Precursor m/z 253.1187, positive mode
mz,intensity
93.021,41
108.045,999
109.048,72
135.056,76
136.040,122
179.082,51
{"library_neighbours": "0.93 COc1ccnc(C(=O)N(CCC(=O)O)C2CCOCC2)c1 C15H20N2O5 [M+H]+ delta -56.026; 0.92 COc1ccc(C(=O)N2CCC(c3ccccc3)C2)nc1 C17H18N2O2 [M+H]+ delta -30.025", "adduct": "[M+H]+", "neutral_mass": "252.1110", "formula": "C12H16N2O4", "smiles": "COc1ccnc(C(=O)NC(C)C(C)C(=O)O)c1", "instrument": "Bruker timsTOF Pro 2", "collision_energy": "40 eV", "ccs": "156.1"}
